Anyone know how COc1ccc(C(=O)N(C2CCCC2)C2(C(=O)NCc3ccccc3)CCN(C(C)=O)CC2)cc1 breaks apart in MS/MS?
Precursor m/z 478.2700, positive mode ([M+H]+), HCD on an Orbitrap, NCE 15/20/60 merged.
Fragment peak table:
m/e;Height;label
95.0490;4;C6H7O+
125.0596;5;
135.0441;100;C8H7O2+
150.1278;11;
209.1648;29;C12H21N2O+
343.2015;5;C20H27N2O3+
371.1961;24;C21H27N2O4+
